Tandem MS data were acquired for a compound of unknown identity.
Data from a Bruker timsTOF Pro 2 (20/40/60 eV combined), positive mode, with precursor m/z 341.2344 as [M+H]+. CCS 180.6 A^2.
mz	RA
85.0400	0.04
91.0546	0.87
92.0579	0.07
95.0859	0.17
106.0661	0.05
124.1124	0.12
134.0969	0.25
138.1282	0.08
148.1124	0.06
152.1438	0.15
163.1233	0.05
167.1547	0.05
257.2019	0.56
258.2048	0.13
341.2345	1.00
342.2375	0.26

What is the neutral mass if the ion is [M+H]+? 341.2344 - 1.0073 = 340.2271 Da.
Only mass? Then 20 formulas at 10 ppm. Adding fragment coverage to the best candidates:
C17H29FN4O2 -1.0 ppm, 66%
C20H28N4O +2.4 ppm, 83%
C18H33N2O2P -2.5 ppm, 66%
C19H33ClN2O -3.0 ppm, 63%
C13H25FN10 +6.9 ppm, 81%
Equally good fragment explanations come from C20H28N4O and C13H25FN10. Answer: C20H28N4O, with +2.4 ppm error and RDBE 9.
My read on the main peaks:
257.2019 C17H25N2+, loss of C3H4N2O
167.1547 C10H19N2+, loss of C10H10N2O
152.1438 C10H18N+, loss of C10H11N3O
148.1124 C10H14N+, loss of C10H15N3O
138.1282 C9H16N+, loss of C11H13N3O
134.0969 C9H12N+, loss of C11H17N3O
124.1124 C8H14N+, loss of C12H15N3O
95.0859 C7H11+, loss of C13H18N4O
91.0546 C7H7+, loss of C13H22N4O; benzyl/tropylium
Give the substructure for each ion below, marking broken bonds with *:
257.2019 *CN1CCN(Cc2ccccc2)C2(CCCCC2)C1
134.0969 *CCN(*)Cc1ccccc1
95.0859 *CC1(*)CCCCC1
91.0546 *Cc1ccccc1
What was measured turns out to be n1nc(C)oc1CN1CCN(Cc2ccccc2)C2(CCCCC2)C1, i.e. C20H28N4O.
